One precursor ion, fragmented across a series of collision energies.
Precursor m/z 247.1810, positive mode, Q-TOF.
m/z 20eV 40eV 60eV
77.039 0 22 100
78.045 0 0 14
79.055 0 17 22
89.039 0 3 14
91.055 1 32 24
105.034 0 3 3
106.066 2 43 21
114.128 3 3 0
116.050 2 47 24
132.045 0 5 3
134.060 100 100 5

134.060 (C8H8NO+) rules the low-energy spectrum, and 77.039 (C6H5+) rules the high-energy one.
Q: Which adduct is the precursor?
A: [M+H]+
Q: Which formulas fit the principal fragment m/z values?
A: 134.060 C8H8NO+; 116.050 C8H6N+; 106.066 C7H8N+; 91.055 C7H7+; 89.039 C7H5+; 79.055 C6H7+; 77.039 C6H5+
Q: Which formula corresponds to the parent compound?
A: C15H22N2O
Q: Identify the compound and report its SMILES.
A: CNc1ccccc1C(=O)N1CCC(C)CC1C
Q: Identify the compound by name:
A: rac-2-[(2R,4R)-2,4-dimethylpiperidine-1-carbonyl]-N-methylaniline
